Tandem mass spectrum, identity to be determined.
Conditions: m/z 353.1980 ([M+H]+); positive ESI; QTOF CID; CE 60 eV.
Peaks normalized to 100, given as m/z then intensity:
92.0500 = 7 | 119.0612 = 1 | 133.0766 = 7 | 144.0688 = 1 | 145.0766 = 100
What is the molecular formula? C20H24N4O2
Annotation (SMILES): COC1CC(COc2cccnc2)N(Cc2cnc3ccc(C)cn23)C1
